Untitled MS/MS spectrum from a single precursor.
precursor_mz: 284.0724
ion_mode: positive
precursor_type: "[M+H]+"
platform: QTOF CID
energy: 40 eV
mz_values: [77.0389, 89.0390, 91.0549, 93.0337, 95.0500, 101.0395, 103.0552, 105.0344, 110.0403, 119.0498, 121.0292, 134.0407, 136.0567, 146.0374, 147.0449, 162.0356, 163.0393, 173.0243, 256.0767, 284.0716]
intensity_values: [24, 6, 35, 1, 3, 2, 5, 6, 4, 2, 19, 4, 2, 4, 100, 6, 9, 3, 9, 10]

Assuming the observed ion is [M+H]+, M is 284.0724 - 1.0073 = 283.0651 Da.
Elemental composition C16H10FNO3 (+2.3 ppm, RDBE 12), picked from 37 formulas within 10 ppm.
Reading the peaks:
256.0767 C15H11FNO2+, loss of carbon monoxide (CO)
110.0403 C6H5FN+, loss of C10H6O3
77.0389 C6H5+, loss of C10H6FNO3; phenyl
Confirmed: O=C(Nc1ccccc1F)c1cc(=O)c2ccccc2o1 (C16H10FNO3).
